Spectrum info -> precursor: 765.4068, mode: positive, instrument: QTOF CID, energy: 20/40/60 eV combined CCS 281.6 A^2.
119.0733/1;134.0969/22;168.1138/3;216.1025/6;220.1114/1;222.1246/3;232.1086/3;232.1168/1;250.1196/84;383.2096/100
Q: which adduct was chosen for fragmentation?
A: [2M+H]+
Q: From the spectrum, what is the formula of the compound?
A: C21H26N4O3
Q: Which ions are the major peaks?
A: 383.2096 C21H27N4O3+; 250.1196 C12H16N3O3+; 134.0969 C9H12N+
Q: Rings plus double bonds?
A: 11
Q: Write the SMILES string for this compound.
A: CCc1ccccc1N1CC(C(=O)Nc2cc(C3CCOCC3)[nH]n2)CC1=O
Q: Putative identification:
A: 1-(2-ethylphenyl)-N-[5-(oxan-4-yl)-1H-pyrazol-3-yl]-5-oxopyrrolidine-3-carboxamide
